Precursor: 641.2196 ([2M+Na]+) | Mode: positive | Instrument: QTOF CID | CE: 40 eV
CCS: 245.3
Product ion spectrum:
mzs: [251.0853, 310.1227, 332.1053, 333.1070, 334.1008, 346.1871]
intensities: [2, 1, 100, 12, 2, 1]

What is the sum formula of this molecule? C14H19N3O3S.
